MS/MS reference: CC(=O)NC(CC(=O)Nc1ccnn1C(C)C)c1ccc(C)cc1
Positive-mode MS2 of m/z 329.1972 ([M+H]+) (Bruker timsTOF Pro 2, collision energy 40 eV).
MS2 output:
84.0561 0.33 = C3H6N3+ / 110.0359 0.82 = C4H4N3O+ / 119.0863 0.29 = C9H11+ / 120.0819 1.00 = C8H10N+ / 136.0514 0.25 = C6H6N3O+ /
145.0659 0.94 = C10H9O+ / 186.1037 0.53 / 228.1136 0.29 = C13H14N3O+
